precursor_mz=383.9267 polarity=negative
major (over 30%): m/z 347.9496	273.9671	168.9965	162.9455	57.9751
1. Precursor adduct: [M+Cl]-
2. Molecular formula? C11H9ClFN3OS3
3. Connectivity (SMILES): CSc1nsc(SCC(=O)Nc2ccc(F)c(Cl)c2)n1
4. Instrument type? Orbitrap ID-X
5. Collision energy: NCE 15/20/60 merged
